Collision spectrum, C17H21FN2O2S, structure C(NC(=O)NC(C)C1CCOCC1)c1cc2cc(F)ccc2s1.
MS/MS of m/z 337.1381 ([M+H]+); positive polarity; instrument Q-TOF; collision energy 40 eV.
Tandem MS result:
intense [above 30% of base peak]: 165.017
moderate [5-30%]: 95.086 113.096 167.013
faint [below 5%]: 67.055 69.070
CCS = 176.2
